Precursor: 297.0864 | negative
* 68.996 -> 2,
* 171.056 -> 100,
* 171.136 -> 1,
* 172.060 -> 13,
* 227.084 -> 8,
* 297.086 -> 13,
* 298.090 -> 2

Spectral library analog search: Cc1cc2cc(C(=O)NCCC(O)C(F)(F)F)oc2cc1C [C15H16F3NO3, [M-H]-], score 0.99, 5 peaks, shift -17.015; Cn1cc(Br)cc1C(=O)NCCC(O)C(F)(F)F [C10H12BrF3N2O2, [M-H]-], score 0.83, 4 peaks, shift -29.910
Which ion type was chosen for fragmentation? [M-H]-
Which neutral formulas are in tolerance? C10H23N2O2PS2 (-0.6 ppm), C15H17F2O2P (+0.9 ppm), C14H13F3N2O2 (+2.6 ppm), C8H15FN4O7 (+4.0 ppm); 44 CHNOPSFCl formulas within 10 ppm
Based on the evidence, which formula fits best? C14H13F3N2O2
Formula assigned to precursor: C14H12F3N2O2-
Which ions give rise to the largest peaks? 227.084 C13H11N2O2-, 171.056 C10H7N2O-
For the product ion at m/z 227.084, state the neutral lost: CHF3
Output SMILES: O=C(NCCC(O)C(F)(F)F)c1ccnc2ccccc12
Instrument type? Bruker timsTOF Pro 2
Collision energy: 20 eV
Collision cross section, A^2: 162.3
